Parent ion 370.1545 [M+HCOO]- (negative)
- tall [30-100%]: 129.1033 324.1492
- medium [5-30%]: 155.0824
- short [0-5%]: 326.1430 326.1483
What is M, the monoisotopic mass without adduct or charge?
325.1557
Provide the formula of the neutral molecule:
C16H24ClN3O2
Which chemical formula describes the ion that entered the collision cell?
C17H25ClN3O4-
Connectivity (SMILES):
CCCNC(=O)C(C)NC(=O)NC(CC)c1ccc(Cl)cc1
Instrument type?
Bruker timsTOF Pro 2
Which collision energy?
20 eV
CCS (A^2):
192.1
